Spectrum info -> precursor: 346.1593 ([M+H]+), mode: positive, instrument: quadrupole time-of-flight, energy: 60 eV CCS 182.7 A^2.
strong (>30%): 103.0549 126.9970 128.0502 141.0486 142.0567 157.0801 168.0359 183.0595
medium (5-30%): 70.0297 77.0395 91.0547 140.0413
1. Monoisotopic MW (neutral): 345.1511
2. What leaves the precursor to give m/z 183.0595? C10H13NO
3. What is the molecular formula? C18H23N3O2S
4. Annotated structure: CC(C)(C)c1cnc(NC(=O)N2CCOCC2c2ccccc2)s1
5. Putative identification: N-(5-tert-butyl-1,3-thiazol-2-yl)-3-phenylmorpholine-4-carboxamide
